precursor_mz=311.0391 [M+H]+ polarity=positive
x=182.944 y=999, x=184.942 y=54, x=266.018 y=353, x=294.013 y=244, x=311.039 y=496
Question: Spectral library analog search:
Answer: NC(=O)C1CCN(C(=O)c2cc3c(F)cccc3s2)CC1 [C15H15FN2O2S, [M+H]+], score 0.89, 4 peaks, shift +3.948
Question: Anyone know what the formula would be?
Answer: C13H15BrN2O2
Question: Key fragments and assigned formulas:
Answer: 294.013 C13H13BrNO2+, 266.018 C12H13BrNO+, 182.944 C7H4BrO+
Question: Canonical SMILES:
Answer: NC(=O)C1CCN(C(=O)c2ccccc2Br)CC1
Question: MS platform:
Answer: Bruker timsTOF Pro 2
Question: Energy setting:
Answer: 20 eV
Question: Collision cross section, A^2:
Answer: 156.5
